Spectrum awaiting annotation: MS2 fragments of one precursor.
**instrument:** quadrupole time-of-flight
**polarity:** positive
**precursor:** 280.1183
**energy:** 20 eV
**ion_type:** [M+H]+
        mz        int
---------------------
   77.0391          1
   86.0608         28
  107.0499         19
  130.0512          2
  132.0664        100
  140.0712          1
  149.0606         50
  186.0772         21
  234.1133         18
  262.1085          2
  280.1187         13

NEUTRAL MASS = 279.1107
PRECURSOR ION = C14H18NO5+
FRAGMENTS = 186.0772 C8H12NO4+; 149.0606 C9H9O2+; 132.0664 C5H10NO3+; 107.0499 C7H7O+; 86.0608 C4H8NO+
FORMULA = C14H17NO5
RDBE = 7
GROUPS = carboxylic acid; amide; benzene ring; morpholine
SMILES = O=C(O)C1COCCN1C(=O)CCOc1ccccc1
NAME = 4-(3-phenoxypropanoyl)morpholine-3-carboxylic acid
